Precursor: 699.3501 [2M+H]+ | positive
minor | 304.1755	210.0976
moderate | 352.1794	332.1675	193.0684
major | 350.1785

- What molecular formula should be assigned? C19H27NO3S
- Write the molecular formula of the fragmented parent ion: C38H55N2O6S2+
- Assign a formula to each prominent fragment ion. 350.1785 C19H28NO3S+; 332.1675 C19H26NO2S+; 193.0684 C11H13OS+
- Compound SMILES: O=C(NC1CCCC(C(=O)O)CC1)c1csc(C2CCCCC2)c1
- MS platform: Bruker timsTOF Pro 2
- Energy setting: 40 eV
- CCS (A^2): 278.9
